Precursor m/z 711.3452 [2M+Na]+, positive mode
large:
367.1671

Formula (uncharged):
C16H28N2O4S
IHD?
4
Which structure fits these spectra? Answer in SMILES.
O=C(NCC1CCCS(=O)(=O)C1)N1CCC(OCC2CC2)CC1
Instrument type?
Bruker timsTOF Pro 2
CE:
40 eV
Collision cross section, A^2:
263.2
